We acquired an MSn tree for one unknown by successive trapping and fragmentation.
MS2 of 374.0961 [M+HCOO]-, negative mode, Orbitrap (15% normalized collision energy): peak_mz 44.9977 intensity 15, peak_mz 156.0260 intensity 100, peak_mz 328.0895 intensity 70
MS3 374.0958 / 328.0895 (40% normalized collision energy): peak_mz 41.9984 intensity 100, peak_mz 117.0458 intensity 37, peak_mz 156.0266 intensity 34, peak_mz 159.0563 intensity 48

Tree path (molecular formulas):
C18H14F2N3O4-, minus CH2O2 gives C17H12F2N3O2-
Formula	C17H13F2N3O2
Smiles	O=C(NCCc1nnc(-c2ccccc2)o1)c1ccc(F)c(F)c1
